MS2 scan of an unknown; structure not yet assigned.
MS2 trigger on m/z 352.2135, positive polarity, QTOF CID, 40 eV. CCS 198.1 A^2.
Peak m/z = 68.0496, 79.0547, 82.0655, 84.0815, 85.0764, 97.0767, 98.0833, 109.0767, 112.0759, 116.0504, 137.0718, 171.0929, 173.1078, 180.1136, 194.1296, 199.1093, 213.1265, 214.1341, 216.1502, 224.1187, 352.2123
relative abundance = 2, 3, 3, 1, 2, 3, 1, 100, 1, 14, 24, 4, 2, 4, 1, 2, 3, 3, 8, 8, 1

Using [M+H]+, the arithmetic 352.2135 - 1.0073 gives 351.2062 Da for M.
Note: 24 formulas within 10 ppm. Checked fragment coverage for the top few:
C20H25N5O +0.9 ppm, 97%
C17H26FN5O2 -2.4 ppm, 93%
C18H30N3O2P -3.8 ppm, 93%
best_formula=C20H25N5O ppm_error=+0.9 rdbe=11
Main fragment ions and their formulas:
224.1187 C14H14N3+, loss of C6H12N2O
216.1502 C13H18N3+, loss of C7H8N2O
214.1341 C13H16N3+, loss of C7H10N2O
180.1136 C9H14N3O+, loss of C11H12N2
171.0929 C11H11N2+, loss of C9H15N3O
137.0718 C7H9N2O+, loss of C13H17N3
116.0504 C8H6N+, loss of C12H20N4O
109.0767 C6H9N2+, loss of C14H17N3O
These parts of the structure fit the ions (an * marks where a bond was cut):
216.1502 *N1CCN(Cc2ccc(C#N)cc2)CC1C
214.1341 *N1CCN(Cc2ccc(C#N)cc2)CC1C
137.0718 *C(=O)Cn1nc(C)cc1C
116.0504 *Cc1ccc(C#N)cc1
The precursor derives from 4-({4-[2-(3,5-dimethyl-1H-pyrazol-1-yl)acetyl]-3-methylpiperazin-1-yl}methyl)benzonitrile (C20H25N5O), SMILES Cc1cc(C)n(CC(=O)N2CCN(Cc3ccc(C#N)cc3)CC2C)n1.
